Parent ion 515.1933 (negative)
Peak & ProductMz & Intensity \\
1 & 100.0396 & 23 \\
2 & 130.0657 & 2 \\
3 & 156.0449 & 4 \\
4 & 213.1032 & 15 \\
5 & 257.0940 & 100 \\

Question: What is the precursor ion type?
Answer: [2M-H]-
Question: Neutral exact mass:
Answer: 258.1004
Question: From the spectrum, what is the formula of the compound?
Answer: C14H14N2O3
Question: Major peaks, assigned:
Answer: 257.0940 C14H13N2O3-; 213.1032 C13H13N2O-; 100.0396 C4H6NO2-
Question: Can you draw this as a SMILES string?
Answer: O=C(O)C1CN(C(=O)Cc2c[nH]c3ccccc23)C1
Question: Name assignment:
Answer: 1-[2-(1H-indol-3-yl)acetyl]azetidine-3-carboxylic acid
Question: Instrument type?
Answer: Bruker timsTOF Pro 2
Question: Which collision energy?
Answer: 20/40/60 eV combined
Question: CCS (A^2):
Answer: 215.1
